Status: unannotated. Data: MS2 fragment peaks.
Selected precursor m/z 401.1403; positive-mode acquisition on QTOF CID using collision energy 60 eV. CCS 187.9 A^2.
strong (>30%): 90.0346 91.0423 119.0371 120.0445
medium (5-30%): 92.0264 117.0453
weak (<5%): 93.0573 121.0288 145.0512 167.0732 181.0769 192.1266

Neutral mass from [M+H]+: 401.1403 - 1.0073 = 400.1330 Da.
Of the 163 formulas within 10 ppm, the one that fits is C18H20N6O3S (+3.2 ppm, RDBE 12).
Reading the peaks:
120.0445 C7H6NO+, loss of C11H15N5O2S
93.0573 C6H7N+, loss of C12H14N5O3S
91.0423 C6H5N+, loss of C12H16N5O3S
90.0346 C6H4N+, loss of C12H17N5O3S
For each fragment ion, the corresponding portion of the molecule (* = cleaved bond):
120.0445 *Nc1ccc(C(*)=O)cc1
93.0573 *Nc1ccc(*)cc1
91.0423 *Nc1ccc(*)cc1
90.0346 *Nc1ccc(*)cc1
Annotated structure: N,N-diethyl-4-[3-(1H-1,2,3,4-tetrazol-1-yl)benzenesulfonamido]benzamide (C18H20N6O3S), CCN(CC)C(=O)c1ccc(NS(=O)(=O)c2cccc(-n3cnnn3)c2)cc1
